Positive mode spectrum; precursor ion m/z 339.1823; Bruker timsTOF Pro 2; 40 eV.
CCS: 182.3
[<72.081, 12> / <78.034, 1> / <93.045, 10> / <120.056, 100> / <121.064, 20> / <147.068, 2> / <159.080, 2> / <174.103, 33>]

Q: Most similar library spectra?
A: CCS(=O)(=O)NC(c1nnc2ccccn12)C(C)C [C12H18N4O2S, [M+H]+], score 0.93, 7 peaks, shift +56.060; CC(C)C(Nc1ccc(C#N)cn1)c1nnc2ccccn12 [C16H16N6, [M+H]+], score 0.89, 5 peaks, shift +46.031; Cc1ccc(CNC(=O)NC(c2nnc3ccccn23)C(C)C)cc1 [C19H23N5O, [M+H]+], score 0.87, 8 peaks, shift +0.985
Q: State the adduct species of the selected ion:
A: [M+H]+
Q: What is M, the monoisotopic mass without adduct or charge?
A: 338.1743
Q: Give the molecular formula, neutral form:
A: C19H22N4O2
Q: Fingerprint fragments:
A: 121.064 = methoxybenzyl
Q: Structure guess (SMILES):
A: COc1ccc(CC(=O)NC(c2nnc3ccccn23)C(C)C)cc1
